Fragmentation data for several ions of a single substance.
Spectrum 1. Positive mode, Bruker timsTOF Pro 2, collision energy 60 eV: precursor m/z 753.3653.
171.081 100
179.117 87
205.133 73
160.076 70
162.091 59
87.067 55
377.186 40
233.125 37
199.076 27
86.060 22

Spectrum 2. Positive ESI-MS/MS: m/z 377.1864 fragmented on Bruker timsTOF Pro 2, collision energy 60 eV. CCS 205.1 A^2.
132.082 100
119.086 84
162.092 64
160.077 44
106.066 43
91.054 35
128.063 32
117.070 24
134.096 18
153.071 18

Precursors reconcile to 376.1790 from 753.3653 as [2M+H]+, 376.1791 from 377.1864 as [M+H]+.
Question: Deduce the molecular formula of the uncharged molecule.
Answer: C23H24N2O3
Question: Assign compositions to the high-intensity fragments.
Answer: from the [2M+H]+ precursor, 377.186 C23H25N2O3+; 205.133 C12H17N2O+; 171.081 C12H11O+; 162.091 C10H12NO+; 160.076 C10H10NO+
Question: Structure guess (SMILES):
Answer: CC(Oc1cccc2ccccc12)C(=O)Nc1ccc(CC(=O)N(C)C)cc1
